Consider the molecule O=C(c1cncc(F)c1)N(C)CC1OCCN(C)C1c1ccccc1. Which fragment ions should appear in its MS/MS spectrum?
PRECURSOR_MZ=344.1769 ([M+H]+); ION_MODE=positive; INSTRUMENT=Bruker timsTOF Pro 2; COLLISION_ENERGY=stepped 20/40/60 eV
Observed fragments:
Large (> 30 %) at m/z 96.0245 124.0197 190.1236 344.1775.
Medium (5–30 %) at m/z 76.0180 99.0681 167.0622 271.1245.
